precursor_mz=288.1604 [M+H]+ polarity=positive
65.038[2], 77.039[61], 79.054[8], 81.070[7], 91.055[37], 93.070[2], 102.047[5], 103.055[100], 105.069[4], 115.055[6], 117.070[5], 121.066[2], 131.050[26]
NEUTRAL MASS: 287.1521
CANDIDATE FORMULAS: C14H22FNO4 (-0.6 ppm), C17H21NO3 (+3.4 ppm), C12H22ClN5O (+6.4 ppm), C12H21F4NO2 (+7.9 ppm), C10H18FN7O2 (+8.8 ppm); 17 CHNOPSFCl formulas within 10 ppm
FORMULA: C17H21NO3
DIAGNOSTIC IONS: 91.055 = benzyl/tropylium, 77.039 = phenyl
SMILES: COC(=O)c1ccc(CCNC(=O)C2CC=CCC2)cc1
INSTRUMENT: Bruker timsTOF Pro 2
COLLISION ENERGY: 60 eV
CCS: 170.2
